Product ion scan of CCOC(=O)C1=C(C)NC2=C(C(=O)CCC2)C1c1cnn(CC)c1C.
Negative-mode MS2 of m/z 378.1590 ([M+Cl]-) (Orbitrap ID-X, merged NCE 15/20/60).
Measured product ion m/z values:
> mz:81.0456 ab:5 (C4H5N2-)
> mz:109.0772 ab:4 (C6H9N2-)
> mz:158.0609 ab:3 (C10H8NO-)
> mz:159.0690 ab:8
> mz:160.0768 ab:7 (C10H10NO-)
> mz:203.0589 ab:7
> mz:232.0982 ab:24 (C13H14NO3-)
> mz:342.1821 ab:100 (C19H24N3O3-)
> mz:378.1597 ab:3
